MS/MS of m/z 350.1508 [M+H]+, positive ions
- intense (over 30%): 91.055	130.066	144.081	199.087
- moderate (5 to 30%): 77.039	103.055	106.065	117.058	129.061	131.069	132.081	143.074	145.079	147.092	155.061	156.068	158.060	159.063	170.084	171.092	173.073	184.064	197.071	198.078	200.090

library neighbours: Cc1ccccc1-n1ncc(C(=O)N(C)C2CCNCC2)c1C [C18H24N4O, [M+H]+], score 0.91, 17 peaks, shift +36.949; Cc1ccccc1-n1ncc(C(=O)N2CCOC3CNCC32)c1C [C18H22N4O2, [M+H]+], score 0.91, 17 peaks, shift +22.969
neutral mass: 349.1426
formula: C20H19N3O3
fragments: 199.087 C12H11N2O+, 184.064 C11H8N2O+, 171.092 C11H11N2+, 156.068 C10H8N2+, 155.061 C10H7N2+, 117.058 C8H7N+, 103.055 C8H7+, 91.055 C7H7+
groups: carboxylic acid, amide, benzene ring, pyrazole
smiles: Cc1cccc(-n2ncc(C(=O)Nc3cccc(C(=O)O)c3C)c2C)c1
instrument: Bruker timsTOF Pro 2
collision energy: 60 eV
ccs: 190.2
